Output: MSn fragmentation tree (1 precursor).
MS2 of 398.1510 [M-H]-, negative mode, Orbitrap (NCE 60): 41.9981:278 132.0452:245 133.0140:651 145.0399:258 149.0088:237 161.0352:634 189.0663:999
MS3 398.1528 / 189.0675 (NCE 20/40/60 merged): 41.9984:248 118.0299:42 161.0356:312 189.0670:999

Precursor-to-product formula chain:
C21H21FN3O4-, minus C11H12FNO2 gives C10H9N2O2-
Question: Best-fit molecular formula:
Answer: C21H22FN3O4
Question: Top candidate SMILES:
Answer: CCn1c(=O)c2ccccc2n(CC(=O)NC(C)c2cc(F)ccc2OC)c1=O
